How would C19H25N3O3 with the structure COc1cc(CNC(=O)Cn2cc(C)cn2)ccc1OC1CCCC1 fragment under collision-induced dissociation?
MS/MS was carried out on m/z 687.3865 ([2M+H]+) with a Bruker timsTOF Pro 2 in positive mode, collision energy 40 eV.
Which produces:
Product m/z	I
137.0590	100
152.0855	6
Ion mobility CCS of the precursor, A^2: 256.8
